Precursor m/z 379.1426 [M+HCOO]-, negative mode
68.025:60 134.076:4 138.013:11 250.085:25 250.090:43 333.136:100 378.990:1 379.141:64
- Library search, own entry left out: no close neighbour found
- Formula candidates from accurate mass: C16H19FN4O3 (+0.8 ppm), C13H25F3O4S (+5.5 ppm), C10H24ClFN4O5 (+7.4 ppm), C12H25ClF2N2O4 (-8.1 ppm); 54 CHNOPSFCl formulas within 10 ppm
- Identify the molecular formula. C16H19FN4O3
- Unsaturation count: 9
- Functional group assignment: amide, alcohol, methoxy, benzene ring, piperidine, aryl fluoride
- Molecular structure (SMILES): COc1ccc(C(=O)N2CCCC(O)(Cn3ccnn3)C2)cc1F
- Name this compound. 1-(3-fluoro-4-methoxybenzoyl)-3-[(1H-1,2,3-triazol-1-yl)methyl]piperidin-3-ol
- Instrument: Bruker timsTOF Pro 2
- Which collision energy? 20/40/60 eV combined
- Collision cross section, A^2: 182.7
